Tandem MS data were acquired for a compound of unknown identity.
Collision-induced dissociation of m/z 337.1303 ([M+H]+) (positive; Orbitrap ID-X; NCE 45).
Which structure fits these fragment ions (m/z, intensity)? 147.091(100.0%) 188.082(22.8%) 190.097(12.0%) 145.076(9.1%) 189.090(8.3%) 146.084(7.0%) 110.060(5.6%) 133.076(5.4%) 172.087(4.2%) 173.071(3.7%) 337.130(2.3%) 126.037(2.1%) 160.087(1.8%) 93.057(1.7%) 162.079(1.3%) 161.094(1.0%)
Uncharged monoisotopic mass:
336.1222
Looking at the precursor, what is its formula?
C18H17N4O3+
Peak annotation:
190.097 C10H12N3O+; 188.082 C10H10N3O+; 147.091 C9H11N2+
Any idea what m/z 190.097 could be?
C10H12N3O+
Which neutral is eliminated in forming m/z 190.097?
C8H5NO2
Chemical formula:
C18H16N4O3
RDB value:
13
Q: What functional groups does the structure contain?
amide, benzene ring, pyridine, imidazole
Elucidated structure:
Cc1ccn2c(C(=O)NN=Cc3ccc4c(c3)OCO4)c(C)nc2c1
